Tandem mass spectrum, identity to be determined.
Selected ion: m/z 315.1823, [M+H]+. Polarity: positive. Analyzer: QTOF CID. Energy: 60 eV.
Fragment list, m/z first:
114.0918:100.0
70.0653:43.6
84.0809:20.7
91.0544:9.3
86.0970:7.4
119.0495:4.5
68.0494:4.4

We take [M+H]+, so the intact neutral weighs 315.1823 - 1.0073 = 314.1750 Da.
28 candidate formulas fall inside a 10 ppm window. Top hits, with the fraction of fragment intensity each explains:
C10H22N10S +0.2 ppm, 100%
C14H23FN4O3 -1.3 ppm, 100%
C17H22N4O2 +2.4 ppm, 100%
C12H23ClN8 +5.1 ppm, 100%
C12H20F2N8 -9.2 ppm, 100%
NOTE: C17H22N4O2 and C10H22N10S tie on coverage -> reporting C17H22N4O2 (+2.4 ppm, RDBE 9)
Proposed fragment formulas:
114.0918 C6H12NO+, loss of C11H11N3O
91.0544 C7H7+, loss of C10H16N4O2
86.0970 C5H12N+, loss of C12H11N3O2
84.0809 C5H10N+, loss of C12H13N3O2
70.0653 C4H8N+, loss of C13H15N3O2
Substructure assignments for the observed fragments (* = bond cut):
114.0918 *CCN1CCOCC1
91.0544 *c1ccccc1C
It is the C17H22N4O2 compound drawn as n1(CCN2CCOCC2)cc(NC(=O)c2ccccc2C)cn1.
Closely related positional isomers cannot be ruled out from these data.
